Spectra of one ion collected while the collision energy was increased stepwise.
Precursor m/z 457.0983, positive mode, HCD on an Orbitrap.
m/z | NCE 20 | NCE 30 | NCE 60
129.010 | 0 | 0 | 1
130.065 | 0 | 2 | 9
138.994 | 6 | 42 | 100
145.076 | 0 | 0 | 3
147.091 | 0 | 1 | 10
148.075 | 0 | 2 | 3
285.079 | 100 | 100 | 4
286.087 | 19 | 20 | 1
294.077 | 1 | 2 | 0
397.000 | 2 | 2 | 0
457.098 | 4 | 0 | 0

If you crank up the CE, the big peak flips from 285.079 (C16H14ClN2O+) to 138.994 (C7H4ClO+).
Adduct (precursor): [M+H]+. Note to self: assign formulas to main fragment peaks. 285.079 C16H14ClN2O+, 138.994 C7H4ClO+. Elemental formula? C23H21ClN2O4S. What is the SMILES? COc1ccc(S(=O)(=O)N2CCCc3cc(NC(=O)c4ccccc4Cl)ccc32)cc1. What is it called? 2-chloro-N-[1-(4-methoxybenzenesulfonyl)-1,2,3,4-tetrahydroquinolin-6-yl]benzamide.
